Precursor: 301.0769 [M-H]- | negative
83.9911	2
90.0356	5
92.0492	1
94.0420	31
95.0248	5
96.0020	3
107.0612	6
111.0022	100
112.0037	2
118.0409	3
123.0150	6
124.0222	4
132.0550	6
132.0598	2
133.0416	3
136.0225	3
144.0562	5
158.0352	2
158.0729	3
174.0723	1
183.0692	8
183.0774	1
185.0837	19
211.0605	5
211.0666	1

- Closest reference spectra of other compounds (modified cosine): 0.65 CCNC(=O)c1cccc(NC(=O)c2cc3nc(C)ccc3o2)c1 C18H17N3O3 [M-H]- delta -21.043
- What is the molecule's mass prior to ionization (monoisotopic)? 302.0837
- Molecular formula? C14H14N4O2S
- Peak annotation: 133.0416 C7H5N2O-, 111.0022 C4H3N2S-, 107.0612 C6H7N2-, 90.0356 C6H4N-
- Which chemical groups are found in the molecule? amide; thioether; benzene ring; pyrimidine
- What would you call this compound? N-(3-acetamidophenyl)-2-(pyrimidin-2-ylsulfanyl)acetamide
- Predicted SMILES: CC(=O)Nc1cccc(NC(=O)CSc2ncccn2)c1
- MS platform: Bruker timsTOF Pro 2
- Which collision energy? 60 eV
- CCS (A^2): 177.7
